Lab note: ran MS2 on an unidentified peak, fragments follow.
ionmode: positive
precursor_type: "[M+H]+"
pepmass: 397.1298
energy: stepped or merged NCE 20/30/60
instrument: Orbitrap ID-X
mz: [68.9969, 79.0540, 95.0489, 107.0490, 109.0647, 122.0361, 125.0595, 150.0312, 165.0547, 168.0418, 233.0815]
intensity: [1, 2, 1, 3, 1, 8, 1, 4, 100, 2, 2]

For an [M+H]+ ion, the uncharged species has mass 397.1298 - 1.0073 = 396.1225 Da.
Candidates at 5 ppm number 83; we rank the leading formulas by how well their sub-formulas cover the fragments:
C19H21FO8 +1.2 ppm, 100%
C16H22F2O9 -1.7 ppm, 100%
C22H20O7 +4.1 ppm, 100%
Fragment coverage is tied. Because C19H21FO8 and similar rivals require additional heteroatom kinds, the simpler C22H20O7 is chosen (+4.1 ppm; RDBE 13).
Peak-by-peak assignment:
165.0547 C9H9O3+, loss of C13H12O4
150.0312 C8H6O3+, loss of C14H15O4
122.0361 C7H6O2+, loss of C15H15O5
107.0490 C7H7O+, loss of C15H14O6
Anyone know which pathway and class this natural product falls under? Polyketides / Chromanes
What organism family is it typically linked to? Trichocomaceae
On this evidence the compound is [7-methyl-6,8-dioxo-3-[(E)-prop-1-enyl]isochromen-7-yl] 4-hydroxy-2-methoxy-6-methylbenzoate (C22H20O7), SMILES CC=CC1=CC2=CC(=O)C(C)(OC(=O)c3c(C)cc(O)cc3OC)C(=O)C2=CO1.
